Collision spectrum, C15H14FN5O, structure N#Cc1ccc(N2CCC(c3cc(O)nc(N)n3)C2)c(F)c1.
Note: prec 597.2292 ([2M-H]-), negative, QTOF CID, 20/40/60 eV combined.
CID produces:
+++, above 30% of base peak: 298.111 | ++, 5-30%: 256.089 | +, below 5%: 135.037; 255.105
Ion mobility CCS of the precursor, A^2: 267.8
